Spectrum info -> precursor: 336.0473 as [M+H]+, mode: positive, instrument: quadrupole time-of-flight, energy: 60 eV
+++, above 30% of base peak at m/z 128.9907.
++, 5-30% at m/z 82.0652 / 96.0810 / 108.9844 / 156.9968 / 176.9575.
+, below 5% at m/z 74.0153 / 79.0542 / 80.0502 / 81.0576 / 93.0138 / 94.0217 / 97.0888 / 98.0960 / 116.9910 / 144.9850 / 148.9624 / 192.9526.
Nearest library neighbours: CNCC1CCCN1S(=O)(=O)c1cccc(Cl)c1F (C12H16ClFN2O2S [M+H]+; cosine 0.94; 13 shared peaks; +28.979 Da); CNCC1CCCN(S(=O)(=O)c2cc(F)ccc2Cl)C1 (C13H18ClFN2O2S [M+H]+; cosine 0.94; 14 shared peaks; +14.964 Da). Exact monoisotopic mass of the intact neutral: 335.0394. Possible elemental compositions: C10H10FN3O9 (-0.2 ppm), C13H15ClFNO4S (+1.8 ppm), C13H8F2N5O2P (+4.9 ppm); 96 CHNOPSFCl formulas within 10 ppm. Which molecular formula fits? C13H15ClFNO4S. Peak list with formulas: 176.9575 C6H3ClFOS+, 128.9907 C6H3ClF+, 108.9844 C6H2Cl+, 96.0810 C6H10N+, 82.0652 C5H8N+. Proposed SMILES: CC1(C(=O)O)CCCN(S(=O)(=O)c2cc(F)ccc2Cl)C1.
